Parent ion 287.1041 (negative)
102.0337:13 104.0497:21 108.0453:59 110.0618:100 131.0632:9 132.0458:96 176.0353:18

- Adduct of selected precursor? [M-H]-
- Provide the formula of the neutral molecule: C15H16N2O4
- Which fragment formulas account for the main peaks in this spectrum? 176.0353 C9H6NO3-; 132.0458 C8H6NO-; 110.0618 C6H8NO-; 108.0453 C6H6NO-; 104.0497 C7H6N-
- Structure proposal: N#CC1(C(=O)NCc2cccc(C(=O)O)c2)CCOCC1
- Instrument: Bruker timsTOF Pro 2
- CE: 40 eV
- CCS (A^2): 174.2
